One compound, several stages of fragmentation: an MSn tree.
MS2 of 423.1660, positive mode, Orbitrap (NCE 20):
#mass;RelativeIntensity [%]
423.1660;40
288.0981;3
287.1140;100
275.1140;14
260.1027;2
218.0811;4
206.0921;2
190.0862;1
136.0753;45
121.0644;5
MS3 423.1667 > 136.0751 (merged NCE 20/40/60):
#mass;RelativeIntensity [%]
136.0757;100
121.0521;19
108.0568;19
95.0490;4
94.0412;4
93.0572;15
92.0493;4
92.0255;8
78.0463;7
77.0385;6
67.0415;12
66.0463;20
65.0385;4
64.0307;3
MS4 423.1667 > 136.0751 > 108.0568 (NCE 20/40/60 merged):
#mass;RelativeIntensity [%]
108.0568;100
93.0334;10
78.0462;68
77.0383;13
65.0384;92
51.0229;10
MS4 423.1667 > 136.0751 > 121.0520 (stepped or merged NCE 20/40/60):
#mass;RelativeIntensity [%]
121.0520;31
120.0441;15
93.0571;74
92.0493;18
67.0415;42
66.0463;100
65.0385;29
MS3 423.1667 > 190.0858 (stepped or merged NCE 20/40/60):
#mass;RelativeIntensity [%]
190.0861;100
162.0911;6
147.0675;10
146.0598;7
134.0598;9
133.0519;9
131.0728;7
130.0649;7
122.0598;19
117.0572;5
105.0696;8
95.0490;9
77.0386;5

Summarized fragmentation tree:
C22H23N4O5+ -(C14H13N3O4)-> C8H10NO+ -(CH2N)-> C7H8O+
C22H23N4O5+ -(C14H13N3O4)-> C8H10NO+ -(CH3)-> C7H7NO+
C22H23N4O5+ -(C11H11N3O3)-> C11H12NO2+
Adduct: [M+H]+
Formula: C22H22N4O5
Smiles: COc1ccc(N2CC(c3nnc(NC(=O)COc4ccc(C)cc4)o3)CC2=O)cc1
